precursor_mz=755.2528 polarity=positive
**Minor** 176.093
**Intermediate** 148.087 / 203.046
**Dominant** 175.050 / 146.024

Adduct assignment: [2M+H]+. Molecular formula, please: C18H15N7O3. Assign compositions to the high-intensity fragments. 203.046 C10H7N2O3+, 175.050 C9H7N2O2+, 146.024 C8H4NO2+. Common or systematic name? 2-(2,4-dioxo-1,2,3,4-tetrahydroquinazolin-3-yl)-N-[4-methyl-3-(1H-1,2,3,4-tetrazol-1-yl)phenyl]acetamide. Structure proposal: Cc1ccc(NC(=O)Cn2c(=O)[nH]c3ccccc3c2=O)cc1-n1cnnn1. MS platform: Bruker timsTOF Pro 2. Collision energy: 60 eV. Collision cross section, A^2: 251.8.
